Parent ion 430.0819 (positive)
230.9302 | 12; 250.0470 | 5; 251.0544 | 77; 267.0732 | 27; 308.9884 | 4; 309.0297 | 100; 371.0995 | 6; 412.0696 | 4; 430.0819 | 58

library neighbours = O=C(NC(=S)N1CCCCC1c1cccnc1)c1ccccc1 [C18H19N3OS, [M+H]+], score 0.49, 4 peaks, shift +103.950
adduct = [M+H]+
formula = C19H19N5OS3
fragments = 309.0297 C12H13N4S3+, 267.0732 C11H15N4S2+, 250.0470 C11H12N3S2+
smiles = CSc1nc(NNC(=S)NC(=O)c2ccccc2)c2c3c(sc2n1)CCCC3
instrument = Orbitrap ID-X
collision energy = NCE 20
